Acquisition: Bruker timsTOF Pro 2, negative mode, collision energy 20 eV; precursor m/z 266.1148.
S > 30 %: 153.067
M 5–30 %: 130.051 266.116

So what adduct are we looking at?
[M-H]-
Possible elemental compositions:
C12H17N3O4 (+0.6 ppm), C7H18ClN7O2 (+3.8 ppm), C15H16F3N (-5.3 ppm), C11H22ClNO4 (-6.2 ppm), C10H22FN3S2 (-6.9 ppm); 16 CHNOPSFCl formulas within 10 ppm
From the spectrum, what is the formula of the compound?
C12H17N3O4
Write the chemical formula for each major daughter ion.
130.051 C5H8NO3-
Top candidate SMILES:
C1(C(=O)O)COCCN1C(=O)CCc1cnn(C)c1
